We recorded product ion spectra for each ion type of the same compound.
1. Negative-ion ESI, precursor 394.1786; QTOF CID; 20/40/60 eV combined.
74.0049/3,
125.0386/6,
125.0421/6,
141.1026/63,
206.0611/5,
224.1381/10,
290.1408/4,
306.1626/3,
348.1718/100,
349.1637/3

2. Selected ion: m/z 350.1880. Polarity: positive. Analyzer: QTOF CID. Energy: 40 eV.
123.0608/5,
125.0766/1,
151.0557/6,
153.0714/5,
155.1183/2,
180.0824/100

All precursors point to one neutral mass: 349.1804 from 394.1786 as [M+HCOO]-, 349.1807 from 350.1880 as [M+H]+.
Formula	C18H24FN3O3
Fragments	from the [M+H]+ precursor, 180.0824 C10H11FNO+, 153.0714 C9H10FO+, 151.0557 C9H8FO+, 123.0608 C8H8F+
Smiles	CC(=O)NC1CCCN(C(=O)CN2CCOc3cccc(F)c3C2)C1
Name	N-{1-[2-(6-fluoro-2,3,4,5-tetrahydro-1,4-benzoxazepin-4-yl)acetyl]piperidin-3-yl}acetamide
